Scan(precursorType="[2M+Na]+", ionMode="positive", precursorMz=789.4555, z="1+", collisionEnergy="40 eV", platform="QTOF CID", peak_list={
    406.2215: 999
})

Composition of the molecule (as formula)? C21H29N5O2. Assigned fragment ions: 406.2215 C21H29N5NaO2+.
